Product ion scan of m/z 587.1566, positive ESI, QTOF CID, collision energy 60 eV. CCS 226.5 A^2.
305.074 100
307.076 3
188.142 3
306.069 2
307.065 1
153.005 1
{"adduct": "[2M+Na]+", "formula": "C16H14N2OS", "groups": "benzene ring, pyridine, thiazole", "smiles": "Cc1ccc(OCc2csc(-c3ccccc3)n2)nc1", "name": "5-methyl-2-[(2-phenyl-1,3-thiazol-4-yl)methoxy]pyridine"}
